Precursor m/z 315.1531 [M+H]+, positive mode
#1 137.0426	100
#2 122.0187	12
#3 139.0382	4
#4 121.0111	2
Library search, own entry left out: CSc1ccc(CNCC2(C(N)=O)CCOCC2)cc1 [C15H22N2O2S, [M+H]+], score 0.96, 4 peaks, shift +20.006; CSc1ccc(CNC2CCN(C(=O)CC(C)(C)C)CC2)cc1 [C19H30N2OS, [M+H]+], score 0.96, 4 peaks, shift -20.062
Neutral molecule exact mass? 314.1453
Give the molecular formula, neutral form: C18H22N2OS
Mass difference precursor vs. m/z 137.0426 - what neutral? C10H14N2O
Report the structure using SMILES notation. CSc1ccc(CN(C)C(=O)C(CN)c2ccccc2)cc1
Which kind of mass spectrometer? Bruker timsTOF Pro 2
Which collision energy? 40 eV
CCS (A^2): 179.6
